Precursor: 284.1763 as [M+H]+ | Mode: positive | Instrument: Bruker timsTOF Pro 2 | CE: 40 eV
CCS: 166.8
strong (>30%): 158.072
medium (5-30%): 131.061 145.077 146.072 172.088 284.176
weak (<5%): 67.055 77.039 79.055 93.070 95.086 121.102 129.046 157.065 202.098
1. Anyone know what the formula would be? C17H21N3O
2. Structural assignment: OC1CCN(c2ncnc3ccccc23)C2CCCCC12
